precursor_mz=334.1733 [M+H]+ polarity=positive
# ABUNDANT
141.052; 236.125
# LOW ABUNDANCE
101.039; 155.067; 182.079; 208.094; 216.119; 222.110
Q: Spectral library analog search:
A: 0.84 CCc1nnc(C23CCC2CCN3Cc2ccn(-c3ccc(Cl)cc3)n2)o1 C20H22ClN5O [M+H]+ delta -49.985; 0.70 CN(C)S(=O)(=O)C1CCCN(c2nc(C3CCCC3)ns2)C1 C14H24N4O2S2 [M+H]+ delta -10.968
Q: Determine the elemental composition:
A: C18H21F2N3O
Q: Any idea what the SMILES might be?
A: CCc1nnc(C23CCC2CCN3Cc2c(F)ccc(C)c2F)o1
Q: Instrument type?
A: Bruker timsTOF Pro 2
Q: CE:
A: 40 eV
Q: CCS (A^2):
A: 172.3
